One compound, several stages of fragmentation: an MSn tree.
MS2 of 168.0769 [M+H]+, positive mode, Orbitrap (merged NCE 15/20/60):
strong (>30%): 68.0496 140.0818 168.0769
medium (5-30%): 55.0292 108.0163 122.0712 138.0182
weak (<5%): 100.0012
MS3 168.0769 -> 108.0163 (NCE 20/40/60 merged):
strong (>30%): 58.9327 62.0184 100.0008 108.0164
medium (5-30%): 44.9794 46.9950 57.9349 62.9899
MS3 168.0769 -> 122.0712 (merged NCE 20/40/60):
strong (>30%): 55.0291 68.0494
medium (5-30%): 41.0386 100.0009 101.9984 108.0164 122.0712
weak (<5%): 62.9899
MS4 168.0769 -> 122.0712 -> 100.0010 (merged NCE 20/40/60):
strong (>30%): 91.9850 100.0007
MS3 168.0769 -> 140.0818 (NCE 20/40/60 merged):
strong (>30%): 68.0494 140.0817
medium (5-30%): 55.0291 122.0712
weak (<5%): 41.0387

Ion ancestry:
C7H10N3O2+ -(CH2O2)-> C6H8N3+
C7H10N3O2+ -(CO)-> C6H10N3O+
Formula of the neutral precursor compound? C7H9N3O2
Identify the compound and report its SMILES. O=C(O)Cc1nc(C2CC2)n[nH]1
